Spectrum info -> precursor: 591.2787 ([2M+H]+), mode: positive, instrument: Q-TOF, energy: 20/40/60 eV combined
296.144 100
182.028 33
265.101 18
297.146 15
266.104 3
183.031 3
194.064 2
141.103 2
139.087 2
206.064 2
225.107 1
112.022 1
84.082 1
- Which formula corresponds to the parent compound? C14H21N3O2S
- Formula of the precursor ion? C28H43N6O4S2+
- Fragment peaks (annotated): 182.028 C8H8NO2S+
- What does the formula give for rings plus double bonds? 6
- Elucidated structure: CNC1CCCN(C(=O)c2ccc(CNC(C)=O)s2)C1
